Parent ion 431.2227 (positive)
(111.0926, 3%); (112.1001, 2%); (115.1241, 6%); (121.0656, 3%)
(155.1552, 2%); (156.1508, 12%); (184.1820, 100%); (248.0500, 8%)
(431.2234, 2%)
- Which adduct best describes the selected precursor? [M+H]+
- Computed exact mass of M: 430.2151
- Give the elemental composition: C21H30N6O2S
- Elemental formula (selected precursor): C21H31N6O2S+
- What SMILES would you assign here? CCN1CCN(C2CCN(C(=O)Nc3nnc(Cc4cccc(OC)c4)s3)C2)CC1
- Substance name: 3-(4-ethylpiperazin-1-yl)-N-{5-[(3-methoxyphenyl)methyl]-1,3,4-thiadiazol-2-yl}pyrrolidine-1-carboxamide
- Instrument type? Bruker timsTOF Pro 2
- Collision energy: 20/40/60 eV combined
- CCS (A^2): 200.0
